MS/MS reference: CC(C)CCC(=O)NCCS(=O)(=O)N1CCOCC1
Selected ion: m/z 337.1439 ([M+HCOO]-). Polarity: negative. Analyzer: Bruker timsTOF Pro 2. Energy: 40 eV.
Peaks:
STRONG (30-100%) at m/z 150.0232 [C4H8NO3S-].
MEDIUM (5-30%) at m/z 120.0128 [C3H6NO2S-]; 157.1035; 173.1079.
WEAK (0-5%) at m/z 78.9863 [CH3O2S-]; 132.0150; 164.0408.
CCS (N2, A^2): 178.9
